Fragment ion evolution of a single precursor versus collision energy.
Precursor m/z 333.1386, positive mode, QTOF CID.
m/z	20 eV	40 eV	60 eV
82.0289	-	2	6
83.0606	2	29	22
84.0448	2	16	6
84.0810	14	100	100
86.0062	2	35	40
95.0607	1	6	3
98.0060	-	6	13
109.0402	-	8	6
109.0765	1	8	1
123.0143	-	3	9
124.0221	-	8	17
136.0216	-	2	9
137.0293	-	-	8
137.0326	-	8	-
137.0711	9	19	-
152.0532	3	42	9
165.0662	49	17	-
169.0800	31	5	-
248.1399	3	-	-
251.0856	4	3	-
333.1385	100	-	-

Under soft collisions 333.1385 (C16H21N4O2S+) leads; under hard collisions 84.0810 (C5H10N+) leads.
Precursor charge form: [M+H]+. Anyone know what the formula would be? C16H20N4O2S. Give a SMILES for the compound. O=C(CCc1nc(C2CC2)no1)N1CCCCC1c1nccs1.
